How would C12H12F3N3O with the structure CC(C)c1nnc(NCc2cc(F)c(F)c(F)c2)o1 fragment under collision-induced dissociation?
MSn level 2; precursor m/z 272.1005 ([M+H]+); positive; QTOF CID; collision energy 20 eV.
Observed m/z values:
85.076  4% "C4H9N2+"
111.056  8% "C5H7N2O+"
145.026  100% "C7H4F3+"
252.095  11% "C12H12F2N3O+"
272.101  82% "C12H13F3N3O+"
Collision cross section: 160.3
